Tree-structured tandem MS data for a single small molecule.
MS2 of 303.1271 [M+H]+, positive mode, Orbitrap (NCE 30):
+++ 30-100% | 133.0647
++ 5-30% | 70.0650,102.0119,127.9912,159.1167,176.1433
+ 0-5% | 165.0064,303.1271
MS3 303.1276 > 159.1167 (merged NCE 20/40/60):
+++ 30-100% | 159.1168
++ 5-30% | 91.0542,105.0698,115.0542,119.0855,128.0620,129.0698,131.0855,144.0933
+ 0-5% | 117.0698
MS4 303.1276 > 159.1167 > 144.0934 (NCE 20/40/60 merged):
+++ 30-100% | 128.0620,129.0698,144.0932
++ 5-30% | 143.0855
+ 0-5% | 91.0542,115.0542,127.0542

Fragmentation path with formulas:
C15H19N4OS+ -(C3H4N4OS)-> C12H15+ -(CH3)-> C11H12+
Formula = C15H18N4OS
Smiles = Cc1ccc(C)c(C2CCCN2C(=O)Nc2cnns2)c1
